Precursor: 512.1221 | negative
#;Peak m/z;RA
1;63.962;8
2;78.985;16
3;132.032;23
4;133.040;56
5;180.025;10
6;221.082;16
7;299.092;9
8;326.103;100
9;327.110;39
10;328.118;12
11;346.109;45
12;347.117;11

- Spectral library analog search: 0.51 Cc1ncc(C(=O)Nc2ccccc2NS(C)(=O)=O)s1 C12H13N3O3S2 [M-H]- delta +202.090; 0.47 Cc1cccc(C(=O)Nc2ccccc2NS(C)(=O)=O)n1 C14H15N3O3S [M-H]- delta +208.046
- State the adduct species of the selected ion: [M+HCOO]-
- what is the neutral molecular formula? C20H20F3N5O3S
- Connectivity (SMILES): CN(c1cccc(CNc2nc(Nc3ccc(O)cc3)ncc2C(F)(F)F)c1)S(C)(=O)=O
- Instrument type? Orbitrap ID-X
- Collision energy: NCE 60
